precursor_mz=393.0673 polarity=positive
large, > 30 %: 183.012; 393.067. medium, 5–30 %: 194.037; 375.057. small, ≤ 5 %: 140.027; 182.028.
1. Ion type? [M+H]+
2. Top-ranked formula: C18H17ClN2O4S
3. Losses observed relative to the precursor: H2O (water) to 375.057
4. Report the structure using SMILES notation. CS(=O)(=O)c1ccccc1C(=O)NC1CCN(c2ccccc2Cl)C1=O
5. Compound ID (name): N-[1-(2-chlorophenyl)-2-oxopyrrolidin-3-yl]-2-methanesulfonylbenzamide
6. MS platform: Bruker timsTOF Pro 2
7. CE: 20 eV
8. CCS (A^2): 267.9
